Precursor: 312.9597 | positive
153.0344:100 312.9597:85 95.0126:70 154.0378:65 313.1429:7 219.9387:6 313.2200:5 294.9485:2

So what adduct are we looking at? [M+H]+
MolecularFormula: C12H6Cl2N2O2S
Instrument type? Orbitrap ID-X
Collision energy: 20% (normalized)
